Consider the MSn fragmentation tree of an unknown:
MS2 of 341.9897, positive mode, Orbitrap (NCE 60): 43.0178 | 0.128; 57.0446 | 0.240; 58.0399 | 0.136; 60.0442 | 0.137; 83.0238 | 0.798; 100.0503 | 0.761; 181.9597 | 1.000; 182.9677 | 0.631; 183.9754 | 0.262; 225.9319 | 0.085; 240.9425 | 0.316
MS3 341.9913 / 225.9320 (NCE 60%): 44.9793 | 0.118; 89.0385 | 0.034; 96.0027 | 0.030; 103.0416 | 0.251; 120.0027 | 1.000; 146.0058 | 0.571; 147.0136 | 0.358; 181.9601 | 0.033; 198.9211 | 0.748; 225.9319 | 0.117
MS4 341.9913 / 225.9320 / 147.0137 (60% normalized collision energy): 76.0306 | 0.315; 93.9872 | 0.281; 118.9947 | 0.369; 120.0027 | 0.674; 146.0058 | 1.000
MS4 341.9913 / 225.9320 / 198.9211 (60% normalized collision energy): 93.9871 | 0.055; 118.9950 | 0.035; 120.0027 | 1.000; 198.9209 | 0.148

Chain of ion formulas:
C12H13BrN3O2S+, minus C4H8N2O2 gives C8H5BrNS+, minus Br gives C8H5NS+
C12H13BrN3O2S+, minus C4H8N2O2 gives C8H5BrNS+, minus CHN gives C7H4BrS+
adduct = [M+H]+
formula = C12H12BrN3O2S
smiles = CC(=O)NC1=NN(C(C)=O)C(c2ccc(Br)cc2)S1
